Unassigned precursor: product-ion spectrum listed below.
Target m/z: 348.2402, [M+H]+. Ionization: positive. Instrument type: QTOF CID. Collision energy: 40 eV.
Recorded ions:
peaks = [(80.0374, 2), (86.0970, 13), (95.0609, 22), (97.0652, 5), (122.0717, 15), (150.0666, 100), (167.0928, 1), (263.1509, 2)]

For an [M+H]+ ion, the uncharged species has mass 348.2402 - 1.0073 = 347.2329 Da.
13 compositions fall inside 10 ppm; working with C18H29N5O2 (+2.3 ppm; RDBE 7).
My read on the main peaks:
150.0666 C7H8N3O+, loss of C11H22N2O
122.0717 C6H8N3+, loss of C12H22N2O2
97.0652 C6H9O+, loss of C12H21N5O
86.0970 C5H12N+, loss of C13H18N4O2
Structural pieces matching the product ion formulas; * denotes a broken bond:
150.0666 *C(=O)c1cnc(N(C)C)cn1
122.0717 *c1cnc(N(C)C)cn1
97.0652 *CC1(*)CCOCC1
86.0970 *N1CCCCC1
Final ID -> CN(C)c1cnc(C(=O)NCC2(N3CCCCC3)CCOCC2)cn1 | C18H29N5O2
